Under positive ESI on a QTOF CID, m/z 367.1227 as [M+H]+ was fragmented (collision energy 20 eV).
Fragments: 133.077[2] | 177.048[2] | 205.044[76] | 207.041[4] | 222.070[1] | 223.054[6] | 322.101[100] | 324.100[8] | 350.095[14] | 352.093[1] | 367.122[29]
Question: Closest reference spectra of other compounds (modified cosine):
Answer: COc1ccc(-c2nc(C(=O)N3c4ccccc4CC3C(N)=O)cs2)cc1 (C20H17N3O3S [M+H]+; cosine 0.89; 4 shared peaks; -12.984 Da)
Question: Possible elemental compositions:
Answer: C19H15F5N2 (-0.3 ppm), C19H18N4O2S (+1.0 ppm), C10H19ClN8O5 (-3.5 ppm), C14H24ClF4O2P (+4.3 ppm); 124 CHNOPSFCl formulas within 10 ppm
Question: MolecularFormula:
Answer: C19H18N4O2S
Question: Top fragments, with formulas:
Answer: 350.095 C19H16N3O2S+, 322.101 C18H16N3OS+, 205.044 C10H9N2OS+
Question: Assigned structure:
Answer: Cc1ccc(-c2nc(C(=O)N3c4ccccc4CC3C(N)=O)cs2)n1C
